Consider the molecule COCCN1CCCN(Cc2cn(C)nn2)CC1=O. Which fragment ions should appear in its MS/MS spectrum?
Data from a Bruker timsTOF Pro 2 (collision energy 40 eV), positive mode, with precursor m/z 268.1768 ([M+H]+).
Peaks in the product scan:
strong (30-100%): m/z 102.092 [C5H12NO+]
medium (5-30%): m/z 68.050 [C4H6N+] / 70.066 [C4H8N+] / 72.081 [C4H10N+] / 80.050 [C5H6N+] / 82.066 [C5H8N+] / 84.081 [C5H10N+] / 88.077 [C4H10NO+] / 96.069 [C5H8N2+] / 110.085 [C6H10N2+] / 111.092 [C6H11N2+] / 114.092 [C6H12NO+] / 116.107 [C6H14NO+] / 130.123 [C7H16NO+] / 139.098 [C6H11N4+] / 157.134 [C8H17N2O+]
weak (0-5%): m/z 94.066 [C6H8N+] / 140.095 [C5H10N5+] / 141.103 [C7H13N2O+] / 153.114 [C7H13N4+]
